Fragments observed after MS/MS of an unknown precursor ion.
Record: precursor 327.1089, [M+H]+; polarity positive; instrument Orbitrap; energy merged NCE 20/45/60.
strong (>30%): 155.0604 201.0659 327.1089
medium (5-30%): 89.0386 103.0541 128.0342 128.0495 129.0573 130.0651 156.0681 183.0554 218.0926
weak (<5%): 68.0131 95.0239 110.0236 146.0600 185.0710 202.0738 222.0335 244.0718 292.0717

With [M+H]+ as the ion type, we get M = 327.1089 - 1.0073 = 326.1016.
Searched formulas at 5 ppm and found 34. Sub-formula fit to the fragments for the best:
C16H14N4O4 +0.4 ppm, 98%
C13H15FN4O5 -3.1 ppm, 94%
C10H15N8O3P +3.5 ppm, 98%
C14H19N2O5P -4.7 ppm, 91%
Tied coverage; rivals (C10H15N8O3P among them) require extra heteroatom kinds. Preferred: C16H14N4O4, +0.4 ppm, RDBE 12.
Annotated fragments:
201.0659 C11H9N2O2+, loss of C5H6N2O2
156.0681 C10H8N2+, loss of C6H7N2O4
155.0604 C10H7N2+, loss of C6H8N2O4
128.0495 C9H6N+, loss of C7H9N3O4
89.0386 C7H5+, loss of C9H10N4O4
Output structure Cc1ocnc1C(=O)NCc1cccc(-n2ccc(C(=O)O)n2)c1, formula C16H14N4O4.
